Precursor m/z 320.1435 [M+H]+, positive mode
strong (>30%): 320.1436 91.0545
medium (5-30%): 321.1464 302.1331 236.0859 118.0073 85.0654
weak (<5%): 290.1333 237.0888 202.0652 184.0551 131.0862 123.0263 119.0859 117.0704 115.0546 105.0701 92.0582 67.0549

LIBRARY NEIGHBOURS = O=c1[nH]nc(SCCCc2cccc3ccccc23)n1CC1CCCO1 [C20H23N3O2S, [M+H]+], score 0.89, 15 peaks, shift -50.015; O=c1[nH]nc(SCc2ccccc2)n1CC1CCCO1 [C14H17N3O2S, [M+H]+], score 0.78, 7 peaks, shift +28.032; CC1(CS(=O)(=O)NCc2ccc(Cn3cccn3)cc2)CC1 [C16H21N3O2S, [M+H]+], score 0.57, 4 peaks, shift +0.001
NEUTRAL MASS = 319.1354
CANDIDATE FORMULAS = C16H21N3O2S (+2.4 ppm), C13H25ClF3NS (+4.4 ppm), C10H24Cl2FN5O (+6.4 ppm); 43 CHNOPSFCl formulas within 10 ppm
FORMULA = C16H21N3O2S
SMILES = O=c1[nH]nc(SCCCc2ccccc2)n1CC1CCCO1
NAME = 4-[(oxolan-2-yl)methyl]-3-[(3-phenylpropyl)sulfanyl]-4,5-dihydro-1H-1,2,4-triazol-5-one
INSTRUMENT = Bruker timsTOF Pro 2
COLLISION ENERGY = 20/40/60 eV combined
CCS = 172.5
